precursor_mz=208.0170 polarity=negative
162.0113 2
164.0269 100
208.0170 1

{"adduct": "[M-H]-", "formula": "C10H8ClNO2", "neutral_losses": "CO2 (carbon dioxide) to 164.0269", "groups": "carboxylic acid; benzene ring; indole; aryl chloride", "smiles": "O=C(O)Cc1c[nH]c2ccc(Cl)cc12", "name": "5-Chloroindole-3-acetic acid", "instrument": "Orbitrap ID-X", "collision_energy": "NCE 20"}
